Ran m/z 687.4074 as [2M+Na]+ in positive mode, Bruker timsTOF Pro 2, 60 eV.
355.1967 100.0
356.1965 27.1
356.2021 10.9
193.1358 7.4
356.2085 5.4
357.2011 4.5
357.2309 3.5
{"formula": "C19H28N2O3", "smiles": "CCOc1ccc(CC(=O)NC2CCCC2N2CCC(O)C2)cc1"}
